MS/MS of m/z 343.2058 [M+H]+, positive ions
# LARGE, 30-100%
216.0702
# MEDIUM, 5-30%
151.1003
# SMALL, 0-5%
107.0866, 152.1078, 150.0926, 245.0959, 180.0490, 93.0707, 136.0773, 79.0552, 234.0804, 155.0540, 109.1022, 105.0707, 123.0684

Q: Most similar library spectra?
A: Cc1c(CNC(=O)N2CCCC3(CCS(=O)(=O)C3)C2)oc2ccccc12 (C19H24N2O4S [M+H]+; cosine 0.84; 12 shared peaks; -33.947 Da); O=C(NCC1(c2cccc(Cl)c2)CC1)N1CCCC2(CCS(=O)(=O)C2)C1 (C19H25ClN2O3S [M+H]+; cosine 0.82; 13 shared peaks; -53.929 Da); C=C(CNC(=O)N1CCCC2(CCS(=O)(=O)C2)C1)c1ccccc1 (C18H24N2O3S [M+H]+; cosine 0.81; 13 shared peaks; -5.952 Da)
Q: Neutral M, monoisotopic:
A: 342.1977
Q: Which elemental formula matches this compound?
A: C17H30N2O3S
Q: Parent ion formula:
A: C17H31N2O3S+
Q: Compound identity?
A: 2,2-dioxo-N-[(2,2,3,3-tetramethylcyclopropyl)methyl]-2lambda6-thia-7-azaspiro[4.5]decane-7-carboxamide
Q: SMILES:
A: C1(C)(C)C(CNC(=O)N2CCCC3(CCS(=O)(=O)C3)C2)C1(C)C
Q: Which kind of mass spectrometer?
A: Bruker timsTOF Pro 2
Q: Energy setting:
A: 40 eV
Q: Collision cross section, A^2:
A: 177.2
